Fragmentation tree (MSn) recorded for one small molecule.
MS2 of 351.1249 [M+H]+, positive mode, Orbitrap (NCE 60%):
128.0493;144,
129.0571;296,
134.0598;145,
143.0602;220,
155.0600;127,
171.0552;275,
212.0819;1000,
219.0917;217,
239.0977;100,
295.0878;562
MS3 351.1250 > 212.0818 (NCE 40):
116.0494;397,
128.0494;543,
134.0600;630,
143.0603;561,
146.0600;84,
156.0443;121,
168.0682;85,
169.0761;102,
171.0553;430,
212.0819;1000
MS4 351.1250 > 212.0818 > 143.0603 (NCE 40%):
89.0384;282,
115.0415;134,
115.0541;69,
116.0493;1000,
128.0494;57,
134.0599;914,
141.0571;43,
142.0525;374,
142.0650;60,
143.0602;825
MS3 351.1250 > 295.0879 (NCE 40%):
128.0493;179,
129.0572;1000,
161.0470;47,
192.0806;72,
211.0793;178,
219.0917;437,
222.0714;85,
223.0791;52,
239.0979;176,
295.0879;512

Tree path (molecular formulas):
C19H16FN4O2+ -(C7H6FNO)-> C12H10N3O+ -(C3H3NO)-> C9H7N2+
C19H16FN4O2+ -(C2H4N2)-> C17H12FN2O2+
1. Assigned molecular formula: C19H15FN4O2
2. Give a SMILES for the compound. Cc1nnc(-c2ccc3ccn(CC(=O)Nc4ccccc4F)c3c2)o1
